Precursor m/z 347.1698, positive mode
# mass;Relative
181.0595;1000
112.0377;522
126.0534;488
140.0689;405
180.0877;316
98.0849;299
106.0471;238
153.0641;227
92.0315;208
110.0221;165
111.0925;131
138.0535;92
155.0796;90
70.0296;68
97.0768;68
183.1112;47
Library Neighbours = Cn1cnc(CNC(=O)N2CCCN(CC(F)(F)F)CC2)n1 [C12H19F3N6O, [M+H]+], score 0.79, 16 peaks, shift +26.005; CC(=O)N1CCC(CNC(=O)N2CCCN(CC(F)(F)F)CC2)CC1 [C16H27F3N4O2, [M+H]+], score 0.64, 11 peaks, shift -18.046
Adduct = [M+H]+
Formula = C15H21F3N4O2
Precursor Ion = C15H22F3N4O2+
Fragments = 181.0595 C6H8F3N2O+; 180.0877 C7H11F3N2+; 140.0689 C5H9F3N+; 126.0534 C4H7F3N+; 112.0377 C3H5F3N+
Smiles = Cc1noc(C2CC2)c1NC(=O)N1CCCN(CC(F)(F)F)CC1
Name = N-(5-cyclopropyl-3-methyl-1,2-oxazol-4-yl)-4-(2,2,2-trifluoroethyl)-1,4-diazepane-1-carboxamide
Instrument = Bruker timsTOF Pro 2
Collision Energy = 60 eV
Ccs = 175.2
